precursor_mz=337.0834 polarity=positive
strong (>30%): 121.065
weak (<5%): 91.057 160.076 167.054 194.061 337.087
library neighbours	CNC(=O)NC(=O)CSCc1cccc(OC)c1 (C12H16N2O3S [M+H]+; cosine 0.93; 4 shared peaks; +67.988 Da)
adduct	[M+H]+
formula	C13H15F3N2O3S
precursor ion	C13H16F3N2O3S+
smiles	COc1cccc(CSCC(=O)NC(=O)NCC(F)(F)F)c1
instrument	Bruker timsTOF Pro 2
collision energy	20 eV
ccs	161.3
